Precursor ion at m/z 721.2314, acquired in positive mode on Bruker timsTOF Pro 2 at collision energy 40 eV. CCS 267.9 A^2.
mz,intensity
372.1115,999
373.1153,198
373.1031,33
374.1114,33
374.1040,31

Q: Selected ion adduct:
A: [2M+Na]+
Q: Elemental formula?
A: C15H19N5O3S
